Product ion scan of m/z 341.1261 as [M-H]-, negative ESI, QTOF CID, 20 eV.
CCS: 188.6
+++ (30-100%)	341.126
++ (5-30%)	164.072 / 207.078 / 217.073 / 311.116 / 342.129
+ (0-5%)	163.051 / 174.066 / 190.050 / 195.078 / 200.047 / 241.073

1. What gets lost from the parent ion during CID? CH2O (formaldehyde) to 311.116
2. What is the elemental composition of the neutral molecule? C17H18N4O4
3. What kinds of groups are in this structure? amide, alcohol, pyridine, furan
4. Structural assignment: c1(-c2ccccn2)noc(CCC(=O)NC(CCO)c2ccco2)n1
